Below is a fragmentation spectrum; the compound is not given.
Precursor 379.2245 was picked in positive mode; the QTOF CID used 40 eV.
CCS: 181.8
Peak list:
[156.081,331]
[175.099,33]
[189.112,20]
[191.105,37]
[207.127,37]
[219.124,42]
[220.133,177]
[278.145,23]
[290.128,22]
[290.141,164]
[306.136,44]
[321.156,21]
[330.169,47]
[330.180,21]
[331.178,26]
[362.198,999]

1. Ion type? [M+H]+
2. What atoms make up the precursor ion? C21H27N6O+
3. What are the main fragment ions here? 362.198 C21H24N5O+; 220.133 C11H16N4O+; 156.081 C11H10N+
4. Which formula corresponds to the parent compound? C21H26N6O
5. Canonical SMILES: COC1CC(CN)N(c2cc(NCCc3ccc4ncccc4c3)ncn2)C1
